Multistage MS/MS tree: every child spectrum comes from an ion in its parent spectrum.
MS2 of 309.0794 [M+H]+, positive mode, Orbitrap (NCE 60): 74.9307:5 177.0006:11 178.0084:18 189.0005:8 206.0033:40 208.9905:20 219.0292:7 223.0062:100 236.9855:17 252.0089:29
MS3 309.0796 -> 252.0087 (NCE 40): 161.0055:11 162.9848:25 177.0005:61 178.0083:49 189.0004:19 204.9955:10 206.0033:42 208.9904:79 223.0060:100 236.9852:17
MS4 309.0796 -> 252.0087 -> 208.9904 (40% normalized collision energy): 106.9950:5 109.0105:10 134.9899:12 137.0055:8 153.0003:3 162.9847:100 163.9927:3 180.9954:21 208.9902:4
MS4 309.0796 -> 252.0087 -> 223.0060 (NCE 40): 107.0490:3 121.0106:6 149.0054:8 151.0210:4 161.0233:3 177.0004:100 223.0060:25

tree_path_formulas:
C15H17O5S+ -(C4H9)-> C11H8O5S+ -(C2H3O)-> C9H5O4S+
C15H17O5S+ -(C4H9)-> C11H8O5S+ -(CHO)-> C10H7O4S+
Assigned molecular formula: C15H16O5S
What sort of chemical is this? Organoheterocyclic compounds > Isothiochromenes
Resolved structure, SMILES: COc1ccc2cc(C(=O)OC(C)C)sc(=O)c2c1OC
